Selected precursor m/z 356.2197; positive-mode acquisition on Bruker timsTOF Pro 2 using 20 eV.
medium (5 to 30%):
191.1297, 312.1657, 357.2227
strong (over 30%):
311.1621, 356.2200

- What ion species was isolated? [M+H]+
- Mass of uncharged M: 355.2121
- Which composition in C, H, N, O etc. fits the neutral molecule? C18H25N7O
- SMILES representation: CNc1cc(N2CCCC2CNc2ccc(C(=O)N(C)C)cn2)ncn1
